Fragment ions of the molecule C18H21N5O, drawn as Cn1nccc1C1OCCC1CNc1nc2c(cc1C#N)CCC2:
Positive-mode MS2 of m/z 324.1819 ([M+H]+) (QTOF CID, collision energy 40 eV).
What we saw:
masses: [172.088,153.103,123.092,135.092,122.084,145.076,118.066,94.065,95.060,143.060]
heights: [100,59,12,7,6,6,4,3,2,2]
ann: ["C10H10N3+","C8H13N2O+","C7H11N2+","C8H11N2+","C7H10N2+","C9H9N2+","C8H8N+",null,"C5H7N2+","C9H7N2+"]
Ion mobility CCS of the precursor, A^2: 176.7
